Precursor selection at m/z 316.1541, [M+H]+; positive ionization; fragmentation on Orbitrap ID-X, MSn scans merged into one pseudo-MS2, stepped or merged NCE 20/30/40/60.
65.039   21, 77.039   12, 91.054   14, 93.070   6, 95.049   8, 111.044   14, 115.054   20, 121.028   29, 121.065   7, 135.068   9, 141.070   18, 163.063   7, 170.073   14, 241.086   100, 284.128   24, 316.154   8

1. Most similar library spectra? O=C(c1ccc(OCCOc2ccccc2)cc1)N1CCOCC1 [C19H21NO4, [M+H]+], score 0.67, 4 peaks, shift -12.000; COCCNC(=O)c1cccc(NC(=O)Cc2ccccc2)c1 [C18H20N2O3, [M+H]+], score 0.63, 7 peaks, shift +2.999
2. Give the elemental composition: C18H21NO4
3. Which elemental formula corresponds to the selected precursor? C18H22NO4+
4. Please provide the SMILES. COCCNC(=O)c1cccc(OCCOc2ccccc2)c1
5. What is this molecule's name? N-(2-methoxyethyl)-3-(2-phenoxyethoxy)benzamide
